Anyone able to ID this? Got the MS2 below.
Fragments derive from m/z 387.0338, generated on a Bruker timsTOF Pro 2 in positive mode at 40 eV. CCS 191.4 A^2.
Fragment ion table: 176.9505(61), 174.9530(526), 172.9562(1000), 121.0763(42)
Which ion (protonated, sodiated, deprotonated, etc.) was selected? [M+H]+. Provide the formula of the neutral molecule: C16H16Cl2N2O3S. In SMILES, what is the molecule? CCS(=O)(=O)Nc1ccc(NC(=O)c2c(Cl)cccc2Cl)cc1C.
